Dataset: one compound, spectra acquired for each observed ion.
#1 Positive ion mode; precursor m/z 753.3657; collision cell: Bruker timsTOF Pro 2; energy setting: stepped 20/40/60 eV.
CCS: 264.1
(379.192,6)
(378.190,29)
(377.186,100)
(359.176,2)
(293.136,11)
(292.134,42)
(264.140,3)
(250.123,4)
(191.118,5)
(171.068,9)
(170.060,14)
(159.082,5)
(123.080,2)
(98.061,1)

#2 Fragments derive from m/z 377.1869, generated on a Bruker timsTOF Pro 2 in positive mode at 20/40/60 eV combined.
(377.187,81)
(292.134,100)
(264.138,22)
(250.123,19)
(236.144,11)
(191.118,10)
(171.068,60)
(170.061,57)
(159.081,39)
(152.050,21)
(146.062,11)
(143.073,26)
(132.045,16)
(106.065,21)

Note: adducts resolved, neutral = 376.1792 from 753.3657 as [2M+H]+; 376.1796 from 377.1869 as [M+H]+.
{"formula": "C23H24N2O3", "fragments": "from the [2M+H]+ precursor, 377.186 C23H25N2O3+; 292.134 C19H18NO2+; 191.118 C11H15N2O+; 170.060 C11H8NO+; 159.082 C11H11O+", "smiles": "O=C(Cc1coc2c(C)c(C)ccc12)Nc1cccc(CN2CCCC2=O)c1"}
